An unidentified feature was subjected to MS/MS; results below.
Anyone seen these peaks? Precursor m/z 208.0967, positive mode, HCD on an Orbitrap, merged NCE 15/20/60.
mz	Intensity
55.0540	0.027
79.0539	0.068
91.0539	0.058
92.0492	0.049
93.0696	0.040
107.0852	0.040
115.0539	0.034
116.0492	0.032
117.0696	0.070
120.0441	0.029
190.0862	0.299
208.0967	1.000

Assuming [M+H]+, what neutral mass results? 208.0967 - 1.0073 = 207.0894 Da.
Of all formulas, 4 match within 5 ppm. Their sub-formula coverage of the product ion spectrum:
C9H15F2NS +0.5 ppm, 23%
C11H13NO3 -0.6 ppm, 100%
C6H14ClN5O +3.6 ppm, 4%
C5H14N5O2P +4.4 ppm, 31%
Since C11H13NO3 explains more fragment intensity than any rival, it was chosen (-0.6 ppm, RDBE 6).
Explaining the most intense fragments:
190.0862 C11H12NO2+, loss of water (H2O)
116.0492 C8H6N+, loss of C3H8O3
92.0492 C6H6N+, loss of C5H8O3
Structure: O=C(O)c1cc2c([nH]c1=O)CCCCC2 (C11H13NO3).
